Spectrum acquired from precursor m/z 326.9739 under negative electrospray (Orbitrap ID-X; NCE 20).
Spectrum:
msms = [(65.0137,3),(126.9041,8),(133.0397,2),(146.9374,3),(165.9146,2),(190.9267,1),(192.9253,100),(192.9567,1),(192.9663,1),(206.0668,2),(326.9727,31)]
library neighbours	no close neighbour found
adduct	[M-H]-
formula	C10H9IN4O
precursor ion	C10H8IN4O-
fragments	192.9253 C3H2IN2-; 126.9041 I-
diagnostic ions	126.9041 = iodide
smiles	c1cccnc1CNC(=O)c1[nH]ncc1I
name	4-iodo-N-(2-pyridinylmethyl)-1H-pyrazole-3-carboxamide
